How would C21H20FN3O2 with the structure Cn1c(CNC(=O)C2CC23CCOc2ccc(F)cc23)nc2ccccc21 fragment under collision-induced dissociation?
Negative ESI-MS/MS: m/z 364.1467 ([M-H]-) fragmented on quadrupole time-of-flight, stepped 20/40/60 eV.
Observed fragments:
strong (>30%) at m/z 177.073 [C11H10FO-]; 364.148 [C21H19FN3O2-].
medium (5-30%) at m/z 148.033; 175.056; 212.083 [C12H10N3O-].
weak (<5%) at m/z 131.061 [C8H7N2-]; 149.040 [C9H6FO-]; 151.057 [C9H8FO-]; 159.061 [C11H8F-]; 161.040 [C10H6FO-]; 202.098 [C11H12N3O-].
CCS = 191.2
